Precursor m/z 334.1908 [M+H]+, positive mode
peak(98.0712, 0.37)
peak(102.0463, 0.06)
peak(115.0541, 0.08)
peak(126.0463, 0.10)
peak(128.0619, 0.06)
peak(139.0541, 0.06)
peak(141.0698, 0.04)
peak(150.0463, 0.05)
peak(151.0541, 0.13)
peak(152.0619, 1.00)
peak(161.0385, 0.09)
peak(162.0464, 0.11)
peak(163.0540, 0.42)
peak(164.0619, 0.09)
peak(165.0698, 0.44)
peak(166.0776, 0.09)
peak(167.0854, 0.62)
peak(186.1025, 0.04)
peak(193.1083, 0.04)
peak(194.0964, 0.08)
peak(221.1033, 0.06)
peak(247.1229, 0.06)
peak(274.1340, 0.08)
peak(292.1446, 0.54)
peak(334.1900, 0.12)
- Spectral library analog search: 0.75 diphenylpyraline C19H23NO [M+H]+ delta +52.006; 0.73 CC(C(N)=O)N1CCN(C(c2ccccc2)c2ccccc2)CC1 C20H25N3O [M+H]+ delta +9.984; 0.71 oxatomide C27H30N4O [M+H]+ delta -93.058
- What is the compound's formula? C21H23N3O
- For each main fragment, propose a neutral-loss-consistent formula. 292.1446 C18H18N3O+; 167.0854 C13H11+; 166.0776 C13H10+; 165.0698 C13H9+; 98.0712 C4H8N3+
- Neutral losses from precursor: C3H6 (propene) to 292.1446
- Top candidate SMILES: Cc1cc(NC(=O)C(c2ccccc2)c2ccccc2)n(C(C)C)n1
- MS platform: Orbitrap ID-X, MSn scans merged into one pseudo-MS2
- Which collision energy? NCE 20/30/40/45/60 merged
